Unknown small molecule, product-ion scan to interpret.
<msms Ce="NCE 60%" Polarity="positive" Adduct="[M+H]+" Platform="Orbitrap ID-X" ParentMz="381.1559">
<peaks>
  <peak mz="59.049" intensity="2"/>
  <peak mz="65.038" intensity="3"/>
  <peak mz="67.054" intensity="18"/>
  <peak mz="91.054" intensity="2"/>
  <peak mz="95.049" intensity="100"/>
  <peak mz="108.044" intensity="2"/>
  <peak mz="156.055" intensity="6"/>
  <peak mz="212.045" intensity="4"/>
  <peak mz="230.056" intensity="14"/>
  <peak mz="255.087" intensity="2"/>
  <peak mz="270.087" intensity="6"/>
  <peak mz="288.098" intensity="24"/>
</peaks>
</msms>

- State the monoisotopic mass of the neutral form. 380.1485
- Identify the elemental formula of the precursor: C20H21N4O4+
- Formula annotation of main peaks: 270.087 C14H12N3O3+, 212.045 C11H6N3O2+, 156.055 C9H6N3+, 95.049 C6H7O+, 67.054 C5H7+
- Interpret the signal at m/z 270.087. C14H12N3O3+
- Interpret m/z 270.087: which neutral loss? C6H9NO
- Assigned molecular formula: C20H20N4O4
- How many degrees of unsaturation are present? 13
- Functional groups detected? amide; methoxy; benzene ring; furan; pyrazole
- Which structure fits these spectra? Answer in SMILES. COCCn1c(=O)c2cc(C(=O)NC(C)c3ccco3)nn2c2ccccc21
- What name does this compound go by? N-[1-(FURAN-2-YL)ETHYL]-5-(2-METHOXYETHYL)-4-OXO-4H,5H-PYRAZOLO[1,5-A]QUINOXALINE-2-CARBOXAMIDE
